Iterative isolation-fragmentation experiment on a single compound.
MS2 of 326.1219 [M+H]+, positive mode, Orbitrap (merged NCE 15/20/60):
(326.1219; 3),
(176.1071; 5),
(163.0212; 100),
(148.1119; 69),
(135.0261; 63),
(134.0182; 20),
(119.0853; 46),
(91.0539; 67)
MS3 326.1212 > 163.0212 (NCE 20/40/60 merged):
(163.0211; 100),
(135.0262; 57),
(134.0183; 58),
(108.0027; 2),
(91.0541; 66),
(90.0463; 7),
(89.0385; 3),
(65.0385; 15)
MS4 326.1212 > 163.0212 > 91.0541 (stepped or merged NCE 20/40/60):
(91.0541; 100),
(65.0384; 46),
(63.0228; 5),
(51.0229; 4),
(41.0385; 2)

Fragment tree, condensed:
C19H20NO2S+ -(C10H13NO)-> C9H7OS+ -(C2OS)-> C7H7+
FORMULA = C19H19NO2S
SMILES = C(CC)(C(=O)NCc1cc(-c2ccoc2)cs1)c1ccccc1
